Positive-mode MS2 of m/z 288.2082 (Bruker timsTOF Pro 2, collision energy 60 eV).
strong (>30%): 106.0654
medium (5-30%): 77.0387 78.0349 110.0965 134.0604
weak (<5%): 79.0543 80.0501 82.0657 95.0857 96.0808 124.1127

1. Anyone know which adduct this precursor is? [M+H]+
2. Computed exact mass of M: 287.1998
3. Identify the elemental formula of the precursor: C17H26N3O+
4. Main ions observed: 134.0604 C8H8NO+, 110.0965 C7H12N+, 106.0654 C7H8N+, 96.0808 C6H10N+, 95.0857 C7H11+, 79.0543 C6H7+, 78.0349 C5H4N+, 77.0387 C6H5+
5. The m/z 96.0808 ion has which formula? C6H10N+
6. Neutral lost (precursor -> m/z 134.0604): C9H18N2
7. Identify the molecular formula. C17H25N3O
8. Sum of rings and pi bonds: 7
9. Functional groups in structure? amide; tertiary amine; pyridine; piperidine
10. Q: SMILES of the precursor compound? CN1CCC2C(CCCN2C(=O)CCc2ccncc2)C1
11. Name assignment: 1-(6-methyl-decahydro-1,6-naphthyridin-1-yl)-3-(pyridin-4-yl)propan-1-one
